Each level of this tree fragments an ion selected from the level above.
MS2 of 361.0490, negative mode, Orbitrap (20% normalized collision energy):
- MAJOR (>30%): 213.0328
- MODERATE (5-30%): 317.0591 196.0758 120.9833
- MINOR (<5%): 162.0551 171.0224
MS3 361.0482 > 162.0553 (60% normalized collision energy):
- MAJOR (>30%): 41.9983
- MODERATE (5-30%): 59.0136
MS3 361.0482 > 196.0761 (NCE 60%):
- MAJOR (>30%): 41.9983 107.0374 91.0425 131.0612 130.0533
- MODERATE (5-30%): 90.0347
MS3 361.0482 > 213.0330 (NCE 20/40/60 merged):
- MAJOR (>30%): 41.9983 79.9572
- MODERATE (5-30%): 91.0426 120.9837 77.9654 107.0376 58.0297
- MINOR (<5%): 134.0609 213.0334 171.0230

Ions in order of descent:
C16H13N2O6S- -(C3H3NO5S)-> C13H10NO-
C16H13N2O6S- -(C8H4O3)-> C8H9N2O3S-
{"adduct": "[M-H]-", "formula": "C16H14N2O6S", "name": "Phthalylsulfacetamide", "smiles": "CC(=O)NS(=O)(=O)c1ccc(NC(=O)c2ccccc2C(=O)O)cc1"}
